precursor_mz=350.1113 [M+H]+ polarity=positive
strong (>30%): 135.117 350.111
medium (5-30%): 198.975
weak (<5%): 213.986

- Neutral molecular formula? C18H24BrNO
- Main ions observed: 198.975 C8H8BrO+, 135.117 C10H15+
- Can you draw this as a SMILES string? COc1ccc(Br)cc1CNC12CC3CC(CC(C3)C1)C2
- Which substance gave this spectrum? ABMA
- Instrument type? Orbitrap ID-X
- Collision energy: NCE 20
